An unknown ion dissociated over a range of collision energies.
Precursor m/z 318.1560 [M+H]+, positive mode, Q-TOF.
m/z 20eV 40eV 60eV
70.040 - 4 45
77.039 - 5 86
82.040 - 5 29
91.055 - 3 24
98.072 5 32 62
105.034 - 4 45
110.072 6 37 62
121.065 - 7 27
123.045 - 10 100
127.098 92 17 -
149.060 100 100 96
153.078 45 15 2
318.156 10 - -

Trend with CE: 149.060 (C9H9O2+) dominant early, 123.045 (C7H7O2+) dominant late.
Give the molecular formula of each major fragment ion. 153.078 C6H9N4O+, 149.060 C9H9O2+, 127.098 C5H11N4+, 123.045 C7H7O2+, 121.065 C8H9O+, 110.072 C5H8N3+, 105.034 C7H5O+, 98.072 C4H8N3+. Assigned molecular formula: C15H19N5O3. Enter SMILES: CCn1cnnc1CNC(=O)NCc1ccc2c(c1)OCCO2. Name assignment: 1-[(2,3-dihydro-1,4-benzodioxin-6-yl)methyl]-3-[(4-ethyl-4H-1,2,4-triazol-3-yl)methyl]urea.
